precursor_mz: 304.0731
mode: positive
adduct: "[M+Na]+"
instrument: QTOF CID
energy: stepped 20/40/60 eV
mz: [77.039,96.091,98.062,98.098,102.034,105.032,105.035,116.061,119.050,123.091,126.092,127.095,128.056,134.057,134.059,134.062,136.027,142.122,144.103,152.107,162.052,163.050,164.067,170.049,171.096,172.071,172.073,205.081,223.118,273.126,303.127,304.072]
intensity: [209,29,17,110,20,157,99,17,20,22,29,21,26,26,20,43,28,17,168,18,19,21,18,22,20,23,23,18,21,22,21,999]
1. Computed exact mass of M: 281.0834
2. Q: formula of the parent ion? C12H15N3NaO3S+
3. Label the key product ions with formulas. 105.032 C5H6NaO+; 77.039 C6H5+
4. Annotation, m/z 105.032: C5H6NaO+
5. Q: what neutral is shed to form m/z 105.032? C7H9N3O2S
6. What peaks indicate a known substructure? 77.039 = phenyl
7. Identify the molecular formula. C12H15N3O3S
8. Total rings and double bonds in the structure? 7
9. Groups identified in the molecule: amide, nitrile, sulfonamide, benzene ring
10. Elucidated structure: CC(C)C(NS(=O)(=O)c1cccc(C#N)c1)C(N)=O
